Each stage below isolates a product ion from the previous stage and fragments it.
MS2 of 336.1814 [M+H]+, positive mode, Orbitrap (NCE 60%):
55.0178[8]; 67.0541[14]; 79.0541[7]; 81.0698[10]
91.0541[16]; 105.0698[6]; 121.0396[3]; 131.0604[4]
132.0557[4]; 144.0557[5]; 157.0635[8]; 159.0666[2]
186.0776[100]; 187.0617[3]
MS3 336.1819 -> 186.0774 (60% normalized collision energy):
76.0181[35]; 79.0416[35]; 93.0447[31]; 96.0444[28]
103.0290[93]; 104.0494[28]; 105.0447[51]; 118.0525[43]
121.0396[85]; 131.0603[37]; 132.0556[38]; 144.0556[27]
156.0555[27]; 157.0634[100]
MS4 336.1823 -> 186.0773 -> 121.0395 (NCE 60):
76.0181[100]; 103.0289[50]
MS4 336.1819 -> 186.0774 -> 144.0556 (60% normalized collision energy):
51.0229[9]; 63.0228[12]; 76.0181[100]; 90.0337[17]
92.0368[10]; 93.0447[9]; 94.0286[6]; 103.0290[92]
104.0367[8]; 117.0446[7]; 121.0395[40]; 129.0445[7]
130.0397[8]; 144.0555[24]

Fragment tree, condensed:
C19H22N5O+ -(C10H14O)-> C9H8N5+ -(CH2N2)-> C8H6N3+
Question: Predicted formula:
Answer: C19H21N5O
Question: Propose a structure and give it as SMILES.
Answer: c1cnc(-n2cccn2)c(-c2noc(C3CC3C3CCCCC3)n2)c1
